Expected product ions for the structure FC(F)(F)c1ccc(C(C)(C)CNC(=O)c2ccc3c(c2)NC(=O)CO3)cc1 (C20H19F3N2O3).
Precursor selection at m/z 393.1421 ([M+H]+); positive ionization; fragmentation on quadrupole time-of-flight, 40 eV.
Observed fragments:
minor (<5%): [109.046]
intermediate (5-30%): [94.066 / 122.061 / 148.040 [C8H6NO2+] / 173.058 [C9H8F3+] / 193.062 [C9H9N2O3+] / 333.124 [C20H17N2O3+]]
dominant (>30%): [150.055 [C8H8NO2+] / 159.042 / 176.035 [C9H6NO3+]]
